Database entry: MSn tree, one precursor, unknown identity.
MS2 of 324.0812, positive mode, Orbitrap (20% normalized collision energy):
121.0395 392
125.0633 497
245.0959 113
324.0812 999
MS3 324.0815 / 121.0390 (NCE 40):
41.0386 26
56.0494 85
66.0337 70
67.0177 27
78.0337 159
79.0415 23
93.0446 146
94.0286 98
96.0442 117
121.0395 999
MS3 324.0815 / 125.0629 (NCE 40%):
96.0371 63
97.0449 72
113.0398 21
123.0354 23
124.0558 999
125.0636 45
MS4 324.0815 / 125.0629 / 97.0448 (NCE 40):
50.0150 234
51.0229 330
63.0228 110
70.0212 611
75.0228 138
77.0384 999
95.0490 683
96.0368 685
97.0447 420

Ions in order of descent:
C14H15FN3O3S+, minus C8H10FNO2S gives C6H5N2O+
Adduct	[M+H]+
Formula	C14H14FN3O3S
Smiles	CS(=O)(=O)N(CC(=O)Nc1cccnc1)c1cccc(F)c1
